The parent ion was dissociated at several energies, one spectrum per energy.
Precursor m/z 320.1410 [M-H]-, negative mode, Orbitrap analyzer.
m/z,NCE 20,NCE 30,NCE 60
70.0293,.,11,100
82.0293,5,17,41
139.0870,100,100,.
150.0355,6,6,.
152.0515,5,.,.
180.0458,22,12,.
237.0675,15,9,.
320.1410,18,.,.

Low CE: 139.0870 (C7H11N2O-) most intense. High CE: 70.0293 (C3H4NO-) most intense.
Question: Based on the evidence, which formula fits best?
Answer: C16H20FN3O3
Question: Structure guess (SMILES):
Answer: C1CC1N1CCN(C(=O)NCc2cc(F)cc(OC)c2)CC1=O
